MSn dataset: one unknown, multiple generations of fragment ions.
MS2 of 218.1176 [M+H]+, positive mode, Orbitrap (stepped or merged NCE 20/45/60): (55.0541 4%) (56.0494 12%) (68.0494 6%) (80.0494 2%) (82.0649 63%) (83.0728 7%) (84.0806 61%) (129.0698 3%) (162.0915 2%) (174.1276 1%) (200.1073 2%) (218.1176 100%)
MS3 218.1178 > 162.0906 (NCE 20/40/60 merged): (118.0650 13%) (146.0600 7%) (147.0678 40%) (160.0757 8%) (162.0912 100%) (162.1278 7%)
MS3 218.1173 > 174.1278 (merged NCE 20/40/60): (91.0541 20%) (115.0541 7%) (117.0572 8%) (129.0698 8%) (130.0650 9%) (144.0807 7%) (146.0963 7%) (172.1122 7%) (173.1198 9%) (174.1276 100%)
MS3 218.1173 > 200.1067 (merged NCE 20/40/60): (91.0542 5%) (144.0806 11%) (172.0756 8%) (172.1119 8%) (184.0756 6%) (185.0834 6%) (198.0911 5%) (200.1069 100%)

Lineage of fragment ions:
C13H16NO2+ -(C3H4O)-> C10H12NO+
C13H16NO2+ -(CO2)-> C12H16N+
C13H16NO2+ -(H2O)-> C13H14NO+
{"formula": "C13H15NO2", "class": "Indolizidines", "np_class": "Alkaloids > Lysine alkaloids", "smiles": "O=C1C=C2C=CC3CC2(O1)C1CCCCN31"}
